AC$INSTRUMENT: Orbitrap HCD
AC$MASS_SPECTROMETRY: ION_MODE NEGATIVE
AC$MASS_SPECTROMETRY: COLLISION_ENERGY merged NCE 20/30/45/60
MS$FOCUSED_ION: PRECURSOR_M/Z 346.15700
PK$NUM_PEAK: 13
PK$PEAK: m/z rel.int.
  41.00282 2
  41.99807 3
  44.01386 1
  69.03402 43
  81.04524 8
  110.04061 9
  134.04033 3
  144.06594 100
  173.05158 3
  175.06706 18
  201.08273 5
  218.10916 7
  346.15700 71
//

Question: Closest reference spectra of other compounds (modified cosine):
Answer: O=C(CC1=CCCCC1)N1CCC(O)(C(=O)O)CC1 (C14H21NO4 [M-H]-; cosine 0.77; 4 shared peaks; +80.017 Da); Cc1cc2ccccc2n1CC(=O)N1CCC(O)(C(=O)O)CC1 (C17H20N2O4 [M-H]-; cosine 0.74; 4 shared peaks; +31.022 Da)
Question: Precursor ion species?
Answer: [M-H]-
Question: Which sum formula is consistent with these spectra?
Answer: C18H22FN3O3
Question: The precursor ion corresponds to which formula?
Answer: C18H21FN3O3-
Question: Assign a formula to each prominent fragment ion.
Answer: 175.06706 C10H8FN2-, 144.06594 C6H10NO3-, 69.03402 C4H5O-
Question: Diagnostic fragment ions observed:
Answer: 41.99807 = cyanate
Question: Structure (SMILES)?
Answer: C1COCCC1(O)C(=O)NC(C)c1cnn(-c2ccc(F)cc2)c1C
